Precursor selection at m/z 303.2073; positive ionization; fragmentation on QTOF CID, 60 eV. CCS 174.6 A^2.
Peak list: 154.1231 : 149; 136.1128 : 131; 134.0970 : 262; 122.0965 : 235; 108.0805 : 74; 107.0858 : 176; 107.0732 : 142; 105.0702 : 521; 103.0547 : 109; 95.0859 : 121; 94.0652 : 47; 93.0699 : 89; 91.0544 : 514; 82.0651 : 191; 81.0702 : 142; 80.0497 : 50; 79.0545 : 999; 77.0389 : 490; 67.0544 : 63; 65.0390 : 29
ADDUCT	[M+H]+
FORMULA	C18H26N2O2
SMILES	Cc1ccc(NC(=O)CN2CC3CCC2(CO)CC3)c(C)c1
